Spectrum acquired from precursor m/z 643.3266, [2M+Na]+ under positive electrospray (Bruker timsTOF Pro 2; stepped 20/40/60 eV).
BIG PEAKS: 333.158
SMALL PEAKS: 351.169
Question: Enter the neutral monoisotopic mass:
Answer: 310.1681
Question: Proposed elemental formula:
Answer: C19H22N2O2
Question: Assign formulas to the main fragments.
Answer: 333.158 C19H22N2NaO2+
